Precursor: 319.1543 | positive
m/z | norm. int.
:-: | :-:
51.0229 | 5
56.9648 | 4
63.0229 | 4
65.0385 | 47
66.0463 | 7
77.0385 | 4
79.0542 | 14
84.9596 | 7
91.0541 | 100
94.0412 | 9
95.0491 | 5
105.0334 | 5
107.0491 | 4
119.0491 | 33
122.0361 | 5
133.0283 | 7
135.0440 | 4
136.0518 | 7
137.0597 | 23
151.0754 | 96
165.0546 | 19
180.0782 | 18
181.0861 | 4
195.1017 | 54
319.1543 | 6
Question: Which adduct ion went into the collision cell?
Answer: [M+H]+
Question: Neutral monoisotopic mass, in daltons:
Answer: 318.1467
Question: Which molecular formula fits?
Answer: C18H22O5
Question: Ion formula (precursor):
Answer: C18H23O5+
Question: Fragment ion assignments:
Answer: 195.1017 C11H15O3+; 151.0754 C9H11O2+; 91.0541 C7H7+
Question: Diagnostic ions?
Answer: 91.0541 = benzyl/tropylium
Question: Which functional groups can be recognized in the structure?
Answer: phenol, methoxy, benzene ring
Question: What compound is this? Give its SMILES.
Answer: O(C)c1c(OC)cc(CCc2ccc(OC)c(O)c2)cc1OC
Question: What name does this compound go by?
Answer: Erianin
Question: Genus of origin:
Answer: Dendrobium
Question: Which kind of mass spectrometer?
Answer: Orbitrap ID-X, MSn scans merged into one pseudo-MS2
Question: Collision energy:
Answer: NCE 20/30/40/60 merged
